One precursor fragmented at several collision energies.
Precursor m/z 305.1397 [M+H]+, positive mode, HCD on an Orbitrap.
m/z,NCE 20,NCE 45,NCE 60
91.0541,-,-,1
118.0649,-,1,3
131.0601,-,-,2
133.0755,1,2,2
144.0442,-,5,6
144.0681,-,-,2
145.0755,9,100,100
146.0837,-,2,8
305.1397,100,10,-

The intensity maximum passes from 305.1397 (C18H17N4O+) at low energy to 145.0755 (C9H9N2+) at high energy.
Elemental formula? C18H16N4O
Identify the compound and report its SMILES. Cn1cnc2cc(CNC(=O)c3ccc4cc[nH]c4c3)ccc21
What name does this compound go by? N-[(1-METHYL-1H-1,3-BENZODIAZOL-5-YL)METHYL]-1H-INDOLE-6-CARBOXAMIDE
